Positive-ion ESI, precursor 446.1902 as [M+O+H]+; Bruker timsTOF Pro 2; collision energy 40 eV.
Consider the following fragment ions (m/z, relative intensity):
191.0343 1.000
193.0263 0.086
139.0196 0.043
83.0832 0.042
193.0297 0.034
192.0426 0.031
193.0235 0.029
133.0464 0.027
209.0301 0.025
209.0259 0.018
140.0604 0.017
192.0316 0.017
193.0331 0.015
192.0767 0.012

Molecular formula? C23H28FN3O2S
What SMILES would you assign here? CC(=O)N1CCCC(C(=O)N2CCN(Cc3ccc(-c4cccc(F)c4)s3)CC2)C1
